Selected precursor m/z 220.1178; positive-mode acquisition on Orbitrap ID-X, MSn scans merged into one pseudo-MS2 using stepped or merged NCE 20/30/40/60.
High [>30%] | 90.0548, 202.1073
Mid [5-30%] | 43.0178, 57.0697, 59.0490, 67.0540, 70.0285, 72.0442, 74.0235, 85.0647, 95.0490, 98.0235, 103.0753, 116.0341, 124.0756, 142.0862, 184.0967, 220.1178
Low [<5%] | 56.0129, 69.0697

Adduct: [M+H]+
Neutral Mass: 219.1107
Formula: C9H17NO5
Fragments: 202.1073 C9H16NO4+; 184.0967 C9H14NO3+; 90.0548 C3H8NO2+
Neutral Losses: H2O (water) to 202.1073, H4O2 (two waters) to 184.0967
Diagnostic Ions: 57.0697 = butyl cation
Class: Organic oxygen compounds > Organooxygen compounds > Alcohols and polyols
Np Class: Amino acids and Peptides > Small peptides
Smiles: CC(C)(CO)C(O)C(=O)NCCC(=O)O
Name: pantothenic acid
Reported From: Caenorhabditis elegans
